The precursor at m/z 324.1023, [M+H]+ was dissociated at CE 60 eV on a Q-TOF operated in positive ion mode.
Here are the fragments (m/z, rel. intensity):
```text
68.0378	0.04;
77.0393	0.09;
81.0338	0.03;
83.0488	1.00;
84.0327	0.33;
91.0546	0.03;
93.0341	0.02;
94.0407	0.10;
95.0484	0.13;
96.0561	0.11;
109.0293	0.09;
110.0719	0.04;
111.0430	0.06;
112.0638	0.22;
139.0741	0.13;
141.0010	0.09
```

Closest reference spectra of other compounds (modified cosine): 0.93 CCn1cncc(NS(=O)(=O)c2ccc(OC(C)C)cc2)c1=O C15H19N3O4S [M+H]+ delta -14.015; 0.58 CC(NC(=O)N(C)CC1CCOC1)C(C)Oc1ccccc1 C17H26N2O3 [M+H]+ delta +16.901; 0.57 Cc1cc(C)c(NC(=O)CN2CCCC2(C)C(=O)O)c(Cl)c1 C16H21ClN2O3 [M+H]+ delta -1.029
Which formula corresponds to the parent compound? C14H17N3O4S
Structural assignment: CCOc1ccc(S(=O)(=O)Nc2cncn(CC)c2=O)cc1
